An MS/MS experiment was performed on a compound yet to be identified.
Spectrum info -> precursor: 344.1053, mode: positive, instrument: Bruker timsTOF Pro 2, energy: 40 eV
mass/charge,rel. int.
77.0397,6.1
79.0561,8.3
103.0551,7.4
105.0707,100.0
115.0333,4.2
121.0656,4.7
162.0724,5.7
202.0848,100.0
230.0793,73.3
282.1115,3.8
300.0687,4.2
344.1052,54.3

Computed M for [M+H]+: 344.1053 - 1.0073 = 343.0980
Entry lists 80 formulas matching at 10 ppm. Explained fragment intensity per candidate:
C15H19F2N3S2 -2.4 ppm, 100%
C17H17N3O3S -3.0 ppm, 100%
C15H16F3N3OS +4.1 ppm, 100%
Candidates C15H16F3N3OS and C15H19F2N3S2 explain the spectrum equally; C15H16F3N3OS is correct (+4.1 ppm, RDBE 8).
Reading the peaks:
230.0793 C11H11F3NO+, loss of C4H6N2S
202.0848 C10H11F3N+, loss of C5H6N2OS
Give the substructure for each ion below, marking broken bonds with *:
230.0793 *C(=O)N(CC(F)(F)F)c1cccc(C)c1C
202.0848 *N(CC(F)(F)F)c1cccc(C)c1C
Best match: N-(2,3-dimethylphenyl)-4-ethyl-N-(2,2,2-trifluoroethyl)-1,2,3-thiadiazole-5-carboxamide (C15H16F3N3OS), SMILES CCc1nnsc1C(=O)N(CC(F)(F)F)c1cccc(C)c1C
